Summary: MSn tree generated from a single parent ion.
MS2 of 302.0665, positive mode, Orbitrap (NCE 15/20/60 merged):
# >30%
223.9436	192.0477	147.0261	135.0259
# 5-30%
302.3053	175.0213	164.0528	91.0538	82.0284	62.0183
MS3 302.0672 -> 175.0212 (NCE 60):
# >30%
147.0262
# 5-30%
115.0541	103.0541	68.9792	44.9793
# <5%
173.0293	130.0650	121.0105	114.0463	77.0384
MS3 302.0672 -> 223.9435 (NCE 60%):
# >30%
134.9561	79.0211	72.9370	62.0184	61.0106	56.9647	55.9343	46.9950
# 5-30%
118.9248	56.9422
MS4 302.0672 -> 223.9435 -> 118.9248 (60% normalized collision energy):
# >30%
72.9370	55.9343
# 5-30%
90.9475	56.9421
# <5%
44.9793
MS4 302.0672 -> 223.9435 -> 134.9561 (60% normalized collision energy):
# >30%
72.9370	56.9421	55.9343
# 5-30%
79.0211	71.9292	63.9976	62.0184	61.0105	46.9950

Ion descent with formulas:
C16H16NOS2+ -(C6H9NS)-> C10H7OS+
Which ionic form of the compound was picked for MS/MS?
[M+H]+
Elemental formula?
C16H15NOS2
SMILES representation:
O=C1NCCC1(Sc1ccccc1)Sc1ccccc1
